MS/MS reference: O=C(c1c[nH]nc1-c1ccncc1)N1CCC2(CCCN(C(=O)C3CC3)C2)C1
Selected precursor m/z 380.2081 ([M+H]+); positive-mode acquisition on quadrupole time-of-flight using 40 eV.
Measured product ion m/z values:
strong (>30%): 209.1656 [C12H21N2O+] 172.0510 [C9H6N3O+] 312.1826 [C17H22N5O+]
medium (5-30%): 139.1235 [C8H15N2+] 141.1392 [C8H17N2+] 380.2093 [C21H26N5O2+] 167.1184 [C9H15N2O+] 124.1124 [C8H14N+]
